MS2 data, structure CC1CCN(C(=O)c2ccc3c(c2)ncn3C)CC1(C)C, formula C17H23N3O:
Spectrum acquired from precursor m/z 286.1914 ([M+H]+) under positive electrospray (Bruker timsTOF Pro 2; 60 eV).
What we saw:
peak,ProductMz,RA,Ion
1,92.050,171,C6H6N+
2,104.050,51,
3,131.061,434,C8H7N2+
4,132.069,999,C8H8N2+
5,145.077,35,
6,146.085,69,
7,161.072,99,C9H9N2O+
8,188.083,466,C10H10N3O+
9,202.098,44,C11H12N3O+
10,256.145,63,C15H18N3O+
11,286.192,40,C17H24N3O+
